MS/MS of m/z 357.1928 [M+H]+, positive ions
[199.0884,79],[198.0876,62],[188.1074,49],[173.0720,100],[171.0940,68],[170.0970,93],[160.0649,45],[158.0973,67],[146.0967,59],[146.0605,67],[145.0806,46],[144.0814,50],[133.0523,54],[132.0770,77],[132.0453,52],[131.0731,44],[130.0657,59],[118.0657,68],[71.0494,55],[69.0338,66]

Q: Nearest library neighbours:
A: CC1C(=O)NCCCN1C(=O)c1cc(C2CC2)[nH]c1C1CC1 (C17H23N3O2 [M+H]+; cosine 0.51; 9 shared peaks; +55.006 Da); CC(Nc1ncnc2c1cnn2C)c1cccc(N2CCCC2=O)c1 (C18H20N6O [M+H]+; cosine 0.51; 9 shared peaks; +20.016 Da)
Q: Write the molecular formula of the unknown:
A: C19H24N4O3
Q: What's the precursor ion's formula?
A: C19H25N4O3+
Q: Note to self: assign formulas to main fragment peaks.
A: 198.0876 C8H12N3O3+; 158.0973 C11H12N+; 146.0967 C10H12N+; 130.0657 C9H8N+; 69.0338 C4H5O+
Q: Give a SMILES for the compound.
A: CCOC1COCC1n1cc(C(=O)N2c3ccccc3CC2(C)C)nn1
Q: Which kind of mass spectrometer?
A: Bruker timsTOF Pro 2
Q: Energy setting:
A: 40 eV
Q: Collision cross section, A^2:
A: 186.7
